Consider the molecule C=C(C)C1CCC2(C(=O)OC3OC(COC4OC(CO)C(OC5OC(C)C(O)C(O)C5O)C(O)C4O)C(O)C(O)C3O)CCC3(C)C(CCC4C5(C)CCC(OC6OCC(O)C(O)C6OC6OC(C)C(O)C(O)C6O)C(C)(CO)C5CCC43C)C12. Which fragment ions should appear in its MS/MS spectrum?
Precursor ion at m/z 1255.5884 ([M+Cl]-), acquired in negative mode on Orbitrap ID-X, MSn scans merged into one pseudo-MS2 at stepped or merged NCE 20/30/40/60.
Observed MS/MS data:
- 5-30%: 161.0452 [C6H9O5-]; 101.0241 [C4H5O3-]; 55.0187 [C3H3O-]; 247.0817 [C10H15O7-]; 505.1326
- >30%: 749.4458; 73.0293 [C3H5O2-]; 469.1543 [C18H29O14-]
